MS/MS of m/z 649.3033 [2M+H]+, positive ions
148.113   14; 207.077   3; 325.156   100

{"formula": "C19H20N2O3", "precursor_ion": "C38H41N4O6+", "name": "3-{[({[(1R,2R)-2-phenylcyclopropyl]methyl}carbamoyl)amino]methyl}benzoic acid", "smiles": "O=C(NCc1cccc(C(=O)O)c1)NCC1CC1c1ccccc1", "instrument": "Bruker timsTOF Pro 2", "collision_energy": "20 eV", "ccs": "239.7"}
